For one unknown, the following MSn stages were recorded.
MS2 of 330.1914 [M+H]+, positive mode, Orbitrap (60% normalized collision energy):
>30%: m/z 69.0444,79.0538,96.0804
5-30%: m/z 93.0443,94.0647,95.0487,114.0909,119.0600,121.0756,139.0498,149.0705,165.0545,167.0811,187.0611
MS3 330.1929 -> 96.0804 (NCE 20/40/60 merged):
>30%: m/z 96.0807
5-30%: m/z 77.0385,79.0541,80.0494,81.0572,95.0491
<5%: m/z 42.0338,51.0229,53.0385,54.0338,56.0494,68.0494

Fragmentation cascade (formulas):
C17H24N5O2+ -(C11H14N4O2)-> C6H10N+
- Formula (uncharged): C17H23N5O2
- Give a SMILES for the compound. c1(C(=O)NC2CC(Cn3cccn3)CC2O)[nH]ncc1C1CCC1
